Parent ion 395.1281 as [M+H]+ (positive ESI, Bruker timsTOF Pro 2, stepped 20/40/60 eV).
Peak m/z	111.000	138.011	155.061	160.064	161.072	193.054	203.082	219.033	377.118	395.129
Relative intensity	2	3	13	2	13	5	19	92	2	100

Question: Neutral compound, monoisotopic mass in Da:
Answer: 394.1197
Question: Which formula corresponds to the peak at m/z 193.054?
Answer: C10H10ClN2+
Question: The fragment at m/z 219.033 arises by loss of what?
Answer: C10H12N2O
Question: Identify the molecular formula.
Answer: C21H19ClN4O2
Question: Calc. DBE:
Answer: 14
Question: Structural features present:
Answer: amide; lactam; benzene ring; pyrazole; aryl chloride
Question: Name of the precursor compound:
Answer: 1-(2-chlorophenyl)-4-methyl-N-(1-methyl-2-oxo-1,2,3,4-tetrahydroquinolin-6-yl)-1H-pyrazole-3-carboxamide
Question: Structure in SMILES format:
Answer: C(=O)(Nc1ccc2c(c1)CCC(=O)N2C)c1nn(-c2ccccc2Cl)cc1C
